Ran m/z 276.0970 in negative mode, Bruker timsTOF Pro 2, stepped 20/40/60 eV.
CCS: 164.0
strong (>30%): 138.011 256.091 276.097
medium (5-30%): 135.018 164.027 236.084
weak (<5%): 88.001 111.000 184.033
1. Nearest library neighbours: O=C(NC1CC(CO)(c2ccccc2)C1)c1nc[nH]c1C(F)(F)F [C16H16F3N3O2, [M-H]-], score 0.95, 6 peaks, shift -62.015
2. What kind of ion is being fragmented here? [M-H]-
3. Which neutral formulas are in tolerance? C11H14F3N3O2 (+1.7 ppm), C9H19F3NO3P (-4.3 ppm), C10H19ClF3NO2 (-4.9 ppm), C11H17F2N3OS (-6.4 ppm), C8H15N5O6 (+7.4 ppm); 20 CHNOPSFCl formulas within 10 ppm
4. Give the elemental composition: C11H14F3N3O2
5. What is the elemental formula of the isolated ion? C11H13F3N3O2-
6. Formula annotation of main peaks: 256.091 C11H12F2N3O2-; 236.084 C11H11FN3O2-; 184.033 C7H4F2N3O-; 164.027 C7H3FN3O-; 138.011 C5HFN3O-; 135.018 C4H2F3N2-
7. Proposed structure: CCOC1CC(NC(=O)c2nc[nH]c2C(F)(F)F)C1
8. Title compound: N-[(1s,3s)-3-ethoxycyclobutyl]-5-(trifluoromethyl)-1H-imidazole-4-carboxamide
